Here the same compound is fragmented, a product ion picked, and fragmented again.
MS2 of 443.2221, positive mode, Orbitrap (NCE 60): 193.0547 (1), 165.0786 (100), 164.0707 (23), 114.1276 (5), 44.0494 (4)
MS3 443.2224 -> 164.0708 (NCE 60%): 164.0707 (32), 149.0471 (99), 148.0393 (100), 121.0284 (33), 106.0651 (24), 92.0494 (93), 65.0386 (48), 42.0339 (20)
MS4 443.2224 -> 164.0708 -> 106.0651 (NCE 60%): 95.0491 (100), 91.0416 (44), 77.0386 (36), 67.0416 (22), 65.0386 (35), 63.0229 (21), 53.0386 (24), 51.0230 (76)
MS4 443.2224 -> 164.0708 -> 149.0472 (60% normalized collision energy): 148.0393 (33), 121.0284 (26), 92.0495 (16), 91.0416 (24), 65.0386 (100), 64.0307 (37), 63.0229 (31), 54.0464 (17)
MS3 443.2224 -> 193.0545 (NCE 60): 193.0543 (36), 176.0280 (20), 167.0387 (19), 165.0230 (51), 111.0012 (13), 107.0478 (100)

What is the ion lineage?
C22H31N6O2S+ -(C13H21N5S)-> C9H10NO2+ -(C2H2O2)-> C7H8N+
C22H31N6O2S+ -(C13H21N5S)-> C9H10NO2+ -(CH3)-> C8H7NO2+
C22H31N6O2S+ -(C14H22N2O2)-> C8H9N4S+
Adduct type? [M+H]+. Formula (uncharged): C22H30N6O2S. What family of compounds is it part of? Thioethers / Aryl thioethers. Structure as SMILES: CN(C)c1cc2c(cc1Sc1nc3c(N)nccc3n1CCNCC(C)(C)C)OCO2.
